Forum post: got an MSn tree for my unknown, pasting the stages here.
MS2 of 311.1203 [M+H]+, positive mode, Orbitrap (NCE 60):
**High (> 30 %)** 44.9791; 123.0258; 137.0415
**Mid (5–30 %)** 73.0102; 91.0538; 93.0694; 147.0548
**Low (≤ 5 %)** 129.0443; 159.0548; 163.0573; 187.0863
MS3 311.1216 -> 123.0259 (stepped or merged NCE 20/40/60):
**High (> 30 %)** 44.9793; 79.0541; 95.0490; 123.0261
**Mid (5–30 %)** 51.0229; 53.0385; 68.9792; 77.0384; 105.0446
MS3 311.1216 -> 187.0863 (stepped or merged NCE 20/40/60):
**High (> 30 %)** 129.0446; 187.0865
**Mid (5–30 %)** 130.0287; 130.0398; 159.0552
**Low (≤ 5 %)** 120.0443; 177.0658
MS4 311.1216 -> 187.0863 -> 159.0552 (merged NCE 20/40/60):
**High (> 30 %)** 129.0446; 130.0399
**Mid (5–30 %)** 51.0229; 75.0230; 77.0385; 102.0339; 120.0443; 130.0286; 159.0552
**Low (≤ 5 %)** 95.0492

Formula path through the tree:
C18H19N2OS+ -(C11H12N2O)-> C7H7S+
C18H19N2OS+ -(C7H8S)-> C11H11N2O+ -(C2H4)-> C9H7N2O+
Which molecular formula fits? C18H18N2OS. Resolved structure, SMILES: Cc1ccc(SCCCn2cnc3ccccc3c2=O)cc1.
